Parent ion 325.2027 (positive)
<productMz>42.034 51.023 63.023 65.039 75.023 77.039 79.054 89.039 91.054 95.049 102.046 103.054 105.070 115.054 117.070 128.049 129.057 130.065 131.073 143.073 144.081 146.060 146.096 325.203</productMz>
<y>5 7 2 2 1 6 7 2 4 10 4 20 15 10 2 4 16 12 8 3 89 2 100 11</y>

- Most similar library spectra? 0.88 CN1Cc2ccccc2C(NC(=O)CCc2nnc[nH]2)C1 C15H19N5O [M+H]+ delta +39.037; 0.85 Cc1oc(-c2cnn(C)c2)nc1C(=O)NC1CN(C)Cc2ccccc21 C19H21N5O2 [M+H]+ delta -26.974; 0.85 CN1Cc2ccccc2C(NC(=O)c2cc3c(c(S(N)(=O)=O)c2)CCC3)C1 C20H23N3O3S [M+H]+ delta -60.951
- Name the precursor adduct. [M+H]+
- Formulas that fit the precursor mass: C19H24N4O (+1.3 ppm), C16H25FN4O2 (-2.3 ppm), C17H29N2O2P (-3.8 ppm); 11 CHNOPSFCl formulas within 5 ppm
- Chemical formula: C19H24N4O
- Product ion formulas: 146.096 C10H12N+, 144.081 C10H10N+, 131.073 C9H9N+, 130.065 C9H8N+, 129.057 C9H7N+, 115.054 C9H7+, 105.070 C8H9+, 103.054 C8H7+
- Diagnostic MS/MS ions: 77.039 = phenyl
- Best-matching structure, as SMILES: CN1Cc2ccccc2C(NC(=O)c2ccnn2C2CCCC2)C1
- MS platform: Orbitrap ID-X, MSn scans merged into one pseudo-MS2
- CE: stepped or merged NCE 20/30/40/60
